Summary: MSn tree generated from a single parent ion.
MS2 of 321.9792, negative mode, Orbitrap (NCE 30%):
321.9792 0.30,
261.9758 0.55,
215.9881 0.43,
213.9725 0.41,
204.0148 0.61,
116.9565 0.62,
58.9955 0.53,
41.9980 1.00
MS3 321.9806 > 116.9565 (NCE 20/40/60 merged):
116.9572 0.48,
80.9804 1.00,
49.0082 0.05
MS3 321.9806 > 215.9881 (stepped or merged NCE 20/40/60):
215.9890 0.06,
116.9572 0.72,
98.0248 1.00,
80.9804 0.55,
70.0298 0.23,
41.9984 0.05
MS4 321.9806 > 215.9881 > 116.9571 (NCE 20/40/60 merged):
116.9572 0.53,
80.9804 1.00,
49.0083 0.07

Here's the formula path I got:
C11H13ClNO2S3- -(C7H11NO2S2)-> C4H2ClS-
C11H13ClNO2S3- -(C3H6S2)-> C8H7ClNO2S- -(C4H5NO2)-> C4H2ClS-
Ion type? [M-H]-
Provide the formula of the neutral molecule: C11H14ClNO2S3
Compound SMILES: O=C(NCC1(O)CSCCSC1)c1ccc(Cl)s1
